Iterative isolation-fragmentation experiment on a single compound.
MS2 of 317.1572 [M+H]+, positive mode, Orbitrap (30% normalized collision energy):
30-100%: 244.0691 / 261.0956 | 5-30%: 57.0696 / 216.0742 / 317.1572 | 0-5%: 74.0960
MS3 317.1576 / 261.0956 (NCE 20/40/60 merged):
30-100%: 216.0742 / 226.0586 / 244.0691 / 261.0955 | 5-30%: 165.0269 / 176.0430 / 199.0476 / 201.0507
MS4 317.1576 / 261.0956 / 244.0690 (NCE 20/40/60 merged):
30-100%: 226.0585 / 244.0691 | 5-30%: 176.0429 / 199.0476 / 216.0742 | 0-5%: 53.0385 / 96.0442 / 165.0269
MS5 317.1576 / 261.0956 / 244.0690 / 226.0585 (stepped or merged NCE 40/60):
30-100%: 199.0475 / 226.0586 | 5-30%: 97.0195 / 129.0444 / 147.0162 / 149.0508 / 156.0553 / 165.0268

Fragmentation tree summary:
C14H20F3N4O+, minus C4H8 gives C10H12F3N4O+, minus H3N gives C10H9F3N3O+, minus H2O gives C10H7F3N3+
1. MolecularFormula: C14H19F3N4O
2. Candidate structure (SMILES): CC(C)(C)NC(=O)C1CCN(c2nccc(C(F)(F)F)n2)C1
3. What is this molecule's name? N-tert-butyl-1-[4-(trifluoromethyl)pyrimidin-2-yl]pyrrolidine-3-carboxamide
